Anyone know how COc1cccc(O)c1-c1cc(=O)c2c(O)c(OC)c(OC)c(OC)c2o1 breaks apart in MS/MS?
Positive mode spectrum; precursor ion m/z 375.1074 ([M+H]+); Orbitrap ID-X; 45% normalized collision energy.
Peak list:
strong (>30%): 327.050 345.061
medium (5-30%): 149.060 197.008 215.019 227.055
weak (<5%): 212.032 375.108
